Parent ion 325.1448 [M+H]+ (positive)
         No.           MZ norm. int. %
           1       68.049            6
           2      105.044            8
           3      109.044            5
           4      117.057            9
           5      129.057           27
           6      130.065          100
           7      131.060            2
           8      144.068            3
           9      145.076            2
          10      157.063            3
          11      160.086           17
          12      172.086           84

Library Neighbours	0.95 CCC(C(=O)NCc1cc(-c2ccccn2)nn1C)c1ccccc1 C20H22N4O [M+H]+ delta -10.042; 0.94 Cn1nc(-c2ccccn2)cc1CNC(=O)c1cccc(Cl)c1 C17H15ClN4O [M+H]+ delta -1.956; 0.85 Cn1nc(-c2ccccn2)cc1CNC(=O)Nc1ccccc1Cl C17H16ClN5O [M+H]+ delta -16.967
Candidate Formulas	C13H17F5N4 (+0.6 ppm), C18H17FN4O (-3.4 ppm), C11H22FN4O4P (+3.9 ppm), C18H22F2OS (+4.9 ppm); 23 CHNOPSFCl formulas within 5 ppm
Formula	C18H17FN4O
Diagnostic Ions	109.044 = fluorobenzyl
Groups	amide; benzene ring; pyridine; pyrazole; aryl fluoride
Smiles	Cn1nc(-c2ccccn2)cc1CNC(=O)Cc1ccc(F)cc1
Instrument	Orbitrap ID-X
Collision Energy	NCE 60%
